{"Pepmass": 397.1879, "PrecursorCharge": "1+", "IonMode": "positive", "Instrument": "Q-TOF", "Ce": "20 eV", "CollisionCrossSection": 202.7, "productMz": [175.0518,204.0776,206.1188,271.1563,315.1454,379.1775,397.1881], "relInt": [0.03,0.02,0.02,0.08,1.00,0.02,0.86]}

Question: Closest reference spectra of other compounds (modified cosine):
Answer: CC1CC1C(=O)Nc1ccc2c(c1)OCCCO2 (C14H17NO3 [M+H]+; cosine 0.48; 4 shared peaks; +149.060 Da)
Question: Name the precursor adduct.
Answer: [M+H]+
Question: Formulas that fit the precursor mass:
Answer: C21H24N4O4 (+2.2 ppm), C15H25N8O3P (+4.8 ppm), C14H29FN6O2S2 (+7.3 ppm); 100 CHNOPSFCl formulas within 10 ppm
Question: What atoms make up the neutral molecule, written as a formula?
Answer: C21H24N4O4
Question: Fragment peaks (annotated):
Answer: 315.1454 C16H19N4O3+; 271.1563 C15H19N4O+; 175.0518 C9H7N2O2+
Question: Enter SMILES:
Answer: Cc1ccc(C(=O)N2CCC(C)(CNC(=O)c3cc(-c4ccc(C)o4)n[nH]3)C2)o1
